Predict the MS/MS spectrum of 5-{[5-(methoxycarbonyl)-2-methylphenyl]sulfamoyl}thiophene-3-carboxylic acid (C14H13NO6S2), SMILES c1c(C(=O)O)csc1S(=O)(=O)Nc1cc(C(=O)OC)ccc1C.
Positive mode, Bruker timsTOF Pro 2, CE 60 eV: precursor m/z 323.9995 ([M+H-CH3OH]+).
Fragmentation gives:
168.013 3 C7H6NO2S+
160.020 3
128.050 3
126.990 2
115.053 3
105.057 37 C7H7N+
104.050 100 C7H6N+
91.057 3
78.047 26
77.041 3
77.039 21 C6H5+
